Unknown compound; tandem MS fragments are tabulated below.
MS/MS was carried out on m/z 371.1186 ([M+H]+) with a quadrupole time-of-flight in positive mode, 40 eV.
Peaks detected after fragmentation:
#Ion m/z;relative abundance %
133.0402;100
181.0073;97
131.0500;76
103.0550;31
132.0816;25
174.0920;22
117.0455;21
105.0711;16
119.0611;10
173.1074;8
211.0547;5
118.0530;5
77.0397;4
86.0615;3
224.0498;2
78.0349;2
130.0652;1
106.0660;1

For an [M+H]+ ion, the uncharged species has mass 371.1186 - 1.0073 = 370.1113 Da.
Mass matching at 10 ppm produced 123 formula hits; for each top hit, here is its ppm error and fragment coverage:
C13H13F3N8O2 -0.1 ppm, 100%
C15H16F6N2O2 -0.7 ppm, 100%
C23H15FN2O2 -1.2 ppm, 100%
C11H18N10OS2 +1.8 ppm, 100%
C18H18N4O3S +3.7 ppm, 98%
Coverage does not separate C18H18N4O3S from C13H13F3N8O2; the formula is C18H18N4O3S (+3.7 ppm, RDBE 12).
Peak-by-peak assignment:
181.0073 C7H5N2O2S+, loss of C11H14N2O
174.0920 C11H12NO+, loss of C7H7N3O2S
173.1074 C11H13N2+, loss of C7H6N2O3S
132.0816 C9H10N+, loss of C9H9N3O3S
131.0500 C9H7O+, loss of C9H12N4O2S
119.0611 C7H7N2+, loss of C11H12N2O3S
117.0455 C7H5N2+, loss of C11H14N2O3S
105.0711 C8H9+, loss of C10H10N4O3S
103.0550 C8H7+, loss of C10H12N4O3S
Result: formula C18H18N4O3S, SMILES O=C1CC(c2ccccc2)N(S(=O)(=O)c2c[nH]c3ncccc23)CCN1
